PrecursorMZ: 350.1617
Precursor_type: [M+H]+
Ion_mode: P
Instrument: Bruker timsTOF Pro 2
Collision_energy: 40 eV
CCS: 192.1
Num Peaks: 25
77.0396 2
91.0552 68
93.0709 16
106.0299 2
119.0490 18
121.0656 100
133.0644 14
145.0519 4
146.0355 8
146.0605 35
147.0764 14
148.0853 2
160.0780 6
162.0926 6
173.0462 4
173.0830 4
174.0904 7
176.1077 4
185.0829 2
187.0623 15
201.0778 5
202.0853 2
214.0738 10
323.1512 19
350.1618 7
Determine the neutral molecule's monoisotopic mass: 349.1539
Which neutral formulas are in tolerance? C12H25F2NO8 (-1.1 ppm), C19H19N5O2 (+1.6 ppm), C11H23F4N5OS (-4.4 ppm); 55 CHNOPSFCl formulas within 10 ppm
Give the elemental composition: C19H19N5O2
Main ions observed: 146.0605 C9H8NO+, 121.0656 C8H9O+, 119.0490 C8H7O+, 93.0709 C7H9+, 91.0552 C7H7+
Diagnostic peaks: 91.0552 = benzyl/tropylium
Canonical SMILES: COc1ccccc1CN(C(=O)c1ccnc(-n2cncn2)c1)C1CC1
Exam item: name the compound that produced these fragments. N-cyclopropyl-N-[(2-methoxyphenyl)methyl]-2-(1H-1,2,4-triazol-1-yl)pyridine-4-carboxamide
